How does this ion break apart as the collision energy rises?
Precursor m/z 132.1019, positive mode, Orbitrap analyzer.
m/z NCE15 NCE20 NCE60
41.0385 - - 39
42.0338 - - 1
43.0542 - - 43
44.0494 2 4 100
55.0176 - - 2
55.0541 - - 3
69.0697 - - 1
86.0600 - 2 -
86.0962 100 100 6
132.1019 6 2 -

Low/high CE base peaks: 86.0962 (C5H12N+) / 44.0494 (C2H6N+).
adduct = [M+H]+
fragments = 86.0962 C5H12N+, 44.0494 C2H6N+, 43.0542 C3H7+, 41.0385 C3H5+
formula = C6H13NO2
class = Carboxylic acids and derivatives / Amino acids, peptides, and analogues
np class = Amino acids and Peptides > Small peptides
smiles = C(C)(C)CC(N)C(=O)O
reported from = Caenorhabditis elegans, Homo sapiens, Saccharomyces cerevisiae, Punica granatum and others
